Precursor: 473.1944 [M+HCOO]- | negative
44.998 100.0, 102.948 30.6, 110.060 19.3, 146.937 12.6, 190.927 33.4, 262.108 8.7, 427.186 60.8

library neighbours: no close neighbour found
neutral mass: 428.1961
candidate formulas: C24H24N6O2 (+0.3 ppm), C21H33O7P (-0.5 ppm), C18H29ClF4N4O (-0.9 ppm), C21H30F2N2O3S (+3.9 ppm), C16H28F4N6OS (-4.5 ppm); 67 CHNOPSFCl formulas within 5 ppm
formula: C24H24N6O2
smiles: Cc1ccc(CNC(=O)CCc2nnc3c4cc(-c5ccc(C)c(C)c5)nn4ccn23)o1
instrument: Orbitrap ID-X
collision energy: merged NCE 15/20/60
